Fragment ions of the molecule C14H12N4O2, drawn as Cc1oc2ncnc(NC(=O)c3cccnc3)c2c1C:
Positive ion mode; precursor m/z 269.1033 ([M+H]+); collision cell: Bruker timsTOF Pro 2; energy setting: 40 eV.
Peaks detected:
|m/z|RA %|
|---|---|
|80.050|100|
|190.062|30|
|147.056|26|
|106.029|17|
|78.035|17|
|123.056|5|
|148.053|5|
|120.045|4|
|225.066|3|
|226.098|3|
|197.071|2|
|92.050|2|
Collision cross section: 162.7
